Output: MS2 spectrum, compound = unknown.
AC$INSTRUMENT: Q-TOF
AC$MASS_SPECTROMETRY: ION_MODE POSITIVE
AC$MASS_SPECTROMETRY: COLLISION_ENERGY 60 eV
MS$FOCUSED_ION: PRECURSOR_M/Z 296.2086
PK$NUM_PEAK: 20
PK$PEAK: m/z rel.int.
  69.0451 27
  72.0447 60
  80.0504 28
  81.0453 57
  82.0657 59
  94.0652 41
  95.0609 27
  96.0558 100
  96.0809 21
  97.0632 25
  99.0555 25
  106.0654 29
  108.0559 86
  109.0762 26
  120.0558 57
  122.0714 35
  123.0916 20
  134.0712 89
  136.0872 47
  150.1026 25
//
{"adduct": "[M+H]+", "precursor_ion": "C14H26N5O2+", "fragments": "136.0872 C7H10N3+, 134.0712 C7H8N3+, 120.0558 C6H6N3+, 108.0559 C5H6N3+, 96.0558 C4H6N3+, 82.0657 C5H8N+, 81.0453 C4H5N2+, 72.0447 C3H6NO+", "formula": "C14H25N5O2", "smiles": "CNC(=O)Cn1cc(NCC(C)(C)N2CCOCC2)cn1"}
